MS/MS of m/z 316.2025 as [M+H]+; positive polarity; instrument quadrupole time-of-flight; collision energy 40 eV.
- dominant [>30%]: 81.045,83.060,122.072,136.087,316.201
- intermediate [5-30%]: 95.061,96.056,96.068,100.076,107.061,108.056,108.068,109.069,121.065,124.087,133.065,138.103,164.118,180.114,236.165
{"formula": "C18H25N3O2", "groups": "alcohol, tertiary amine, benzene ring, imidazole", "smiles": "CC(C)c1ccccc1OCC(O)CN1CCn2cncc2C1"}
